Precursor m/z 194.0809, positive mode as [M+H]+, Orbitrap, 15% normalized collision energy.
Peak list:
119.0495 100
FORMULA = C10H11NO3
FRAGMENTS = 119.0495 C8H7O+
CLASS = Carboxylic acids and derivatives
SMILES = c1(C(=O)NCC(=O)O)ccc(C)cc1
NAME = 4-Methylhippuric acid
